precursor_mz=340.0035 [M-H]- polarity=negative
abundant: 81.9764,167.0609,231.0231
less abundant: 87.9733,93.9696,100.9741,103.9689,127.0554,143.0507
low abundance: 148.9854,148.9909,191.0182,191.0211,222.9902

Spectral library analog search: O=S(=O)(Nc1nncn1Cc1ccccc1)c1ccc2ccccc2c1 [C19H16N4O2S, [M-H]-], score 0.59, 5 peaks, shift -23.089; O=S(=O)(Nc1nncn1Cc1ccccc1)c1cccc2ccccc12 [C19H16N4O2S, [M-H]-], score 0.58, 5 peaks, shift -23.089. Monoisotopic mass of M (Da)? 341.0104. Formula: C13H9F2N3O2S2. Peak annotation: 127.0554 C10H7-. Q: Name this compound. N-[5-(difluoromethyl)-1,3,4-thiadiazol-2-yl]naphthalene-1-sulfonamide. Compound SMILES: O=S(=O)(Nc1nnc(C(F)F)s1)c1cccc2ccccc12. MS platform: Bruker timsTOF Pro 2. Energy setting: 60 eV. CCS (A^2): 168.6.
